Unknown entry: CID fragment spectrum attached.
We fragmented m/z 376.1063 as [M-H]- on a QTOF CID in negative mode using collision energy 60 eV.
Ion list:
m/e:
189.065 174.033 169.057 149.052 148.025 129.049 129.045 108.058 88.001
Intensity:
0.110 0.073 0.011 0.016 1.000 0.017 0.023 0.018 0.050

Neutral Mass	377.1133
Precursor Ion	C14H17F3N5O2S-
Fragments	189.065 C8H8F3N2-; 174.033 C5H8N3O2S-
Formula	C14H18F3N5O2S
Rdbe	7
Groups	sulfonamide, imidazole, trifluoromethyl
Name	1,2-dimethyl-N-{[2-(trifluoromethyl)-5H,6H,7H,8H-imidazo[1,2-a]pyridin-6-yl]methyl}-1H-imidazole-4-sulfonamide
Smiles	Cc1nc(S(=O)(=O)NCC2CCc3nc(C(F)(F)F)cn3C2)cn1C
